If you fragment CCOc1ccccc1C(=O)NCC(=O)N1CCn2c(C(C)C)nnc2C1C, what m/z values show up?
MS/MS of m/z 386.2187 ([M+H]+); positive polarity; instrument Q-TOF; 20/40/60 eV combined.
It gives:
strong (>30%): 121.0291 [C7H5O2+] 121.0656 [C8H9O+] 149.0605 [C9H9O2+] 386.2192 [C20H28N5O3+]
medium (5-30%): 91.0547 [C7H7+] 93.0341 [C6H5O+] 93.0704 [C7H9+] 103.0549 [C8H7+] 131.0499 [C9H7O+] 181.1454 [C9H17N4+] 206.0815 [C11H12NO3+]
weak (<5%): 77.0387 [C6H5+] 138.1032 [C7H12N3+] 179.1293 [C9H15N4+]
